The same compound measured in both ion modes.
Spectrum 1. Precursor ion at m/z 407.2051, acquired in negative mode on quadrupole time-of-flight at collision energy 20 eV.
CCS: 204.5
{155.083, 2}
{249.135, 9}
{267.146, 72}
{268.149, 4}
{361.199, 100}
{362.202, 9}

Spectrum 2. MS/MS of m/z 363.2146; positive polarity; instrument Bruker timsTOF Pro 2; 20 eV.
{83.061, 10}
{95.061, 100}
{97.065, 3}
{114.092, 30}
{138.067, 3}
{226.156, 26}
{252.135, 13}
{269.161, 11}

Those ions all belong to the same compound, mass 362.2069 from 407.2051 as [M+HCOO]-; 362.2073 from 363.2146 as [M+H]+.
1. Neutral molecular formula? C17H26N6O3
2. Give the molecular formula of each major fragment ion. from the [M+H]+ precursor, 269.161 C12H21N4O3+, 252.135 C12H18N3O3+, 226.156 C11H20N3O2+, 114.092 C6H12NO+, 95.061 C5H7N2+
3. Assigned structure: Cc1n[nH]cc1CNC(=O)NC(c1nc(C(C)C)no1)C1CCOCC1
